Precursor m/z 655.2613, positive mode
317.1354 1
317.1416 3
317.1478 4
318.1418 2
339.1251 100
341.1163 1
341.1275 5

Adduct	[2M+Na]+
Neutral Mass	316.1358
Formula	C16H20N4OS
Instrument	Bruker timsTOF Pro 2
Collision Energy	20/40/60 eV combined
